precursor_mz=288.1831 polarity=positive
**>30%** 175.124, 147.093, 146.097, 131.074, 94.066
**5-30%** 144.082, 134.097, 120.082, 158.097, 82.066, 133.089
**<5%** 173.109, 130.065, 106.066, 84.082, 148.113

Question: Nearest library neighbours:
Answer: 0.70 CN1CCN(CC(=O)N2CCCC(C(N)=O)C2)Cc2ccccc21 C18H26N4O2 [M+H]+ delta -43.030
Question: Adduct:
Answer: [M+H]+
Question: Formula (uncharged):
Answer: C15H21N5O
Question: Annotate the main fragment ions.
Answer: 175.124 C11H15N2+; 147.093 C9H11N2+; 146.097 C10H12N+; 131.074 C9H9N+; 94.066 C6H8N+
Question: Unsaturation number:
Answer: 8
Question: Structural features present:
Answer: tertiary amine, pyridine, pyrrolidine
Question: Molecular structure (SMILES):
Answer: Cc1cccc(C2CCCN2Cc2nc(N(C)C)no2)n1
Question: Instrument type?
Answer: Bruker timsTOF Pro 2
Question: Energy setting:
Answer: 40 eV
